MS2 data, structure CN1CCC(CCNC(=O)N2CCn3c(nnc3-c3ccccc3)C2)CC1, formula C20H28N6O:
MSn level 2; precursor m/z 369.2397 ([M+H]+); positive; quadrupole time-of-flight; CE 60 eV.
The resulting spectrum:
# high (over 30%)
104.050 158.072 [C9H8N3+] 169.134 [C9H17N2O+] 201.114 [C11H13N4+]
# mid (5 to 30%)
126.128 [C8H16N+] 146.072 [C8H8N3+] 172.088 [C10H10N3+] 184.088 [C11H10N3+]
